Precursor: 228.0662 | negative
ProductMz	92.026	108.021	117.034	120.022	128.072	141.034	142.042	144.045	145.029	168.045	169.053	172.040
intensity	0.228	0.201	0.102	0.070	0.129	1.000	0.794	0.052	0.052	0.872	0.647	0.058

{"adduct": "[M-H]-", "candidate_formulas": "C13H11NO3 (-1.8 ppm), C7H12N5O2P (+2.7 ppm), C5H13ClFN5O2 (-3.1 ppm), C8H11F4NO2 (+3.9 ppm), C6H8FN7O2 (+4.9 ppm); 8 CHNOPSFCl formulas within 5 ppm", "formula": "C13H11NO3", "smiles": "COc1ccc(-c2cncc(C(=O)O)c2)cc1", "instrument": "Orbitrap ID-X", "collision_energy": "60% (normalized)"}
